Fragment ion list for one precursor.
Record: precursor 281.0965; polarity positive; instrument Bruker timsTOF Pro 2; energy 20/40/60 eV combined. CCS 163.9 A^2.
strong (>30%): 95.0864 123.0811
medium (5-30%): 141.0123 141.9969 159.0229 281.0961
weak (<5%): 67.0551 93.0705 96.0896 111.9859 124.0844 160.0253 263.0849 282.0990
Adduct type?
[M+H]+
Which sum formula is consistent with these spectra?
C13H16N2O3S
Contained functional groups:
carboxylic acid, amide, thiazole
Canonical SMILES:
O=C(O)c1csc(CNC(=O)C2CC3CCC2C3)n1
